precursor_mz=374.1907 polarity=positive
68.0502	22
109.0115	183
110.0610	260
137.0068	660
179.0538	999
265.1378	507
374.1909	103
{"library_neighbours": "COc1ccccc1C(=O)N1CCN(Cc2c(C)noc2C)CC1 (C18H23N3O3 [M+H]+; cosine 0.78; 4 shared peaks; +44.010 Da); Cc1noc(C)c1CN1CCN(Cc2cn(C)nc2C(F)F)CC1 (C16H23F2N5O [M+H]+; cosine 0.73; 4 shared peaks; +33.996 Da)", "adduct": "[M+H]+", "neutral_mass": "373.1824", "candidate_formulas": "C20H27N3O2S (+2.7 ppm), C14H29F2N3O4S (-3.4 ppm), C13H30ClFN5O2P (+6.6 ppm), C13H28FN3O8 (-7.0 ppm), C17H29Cl2N5 (+9.2 ppm); 67 CHNOPSFCl formulas within 10 ppm", "formula": "C20H27N3O2S", "fragments": "265.1378 C14H21N2OS+; 179.0538 C10H11OS+; 137.0068 C7H5OS+; 110.0610 C6H8NO+; 109.0115 C6H5S+", "groups": "amide, tertiary amine, thioether, benzene ring, piperazine", "smiles": "Cc1noc(C)c1CN1CCN(C(=O)c2ccc(SC(C)C)cc2)CC1", "instrument": "Bruker timsTOF Pro 2", "collision_energy": "stepped 20/40/60 eV", "ccs": "202.5"}
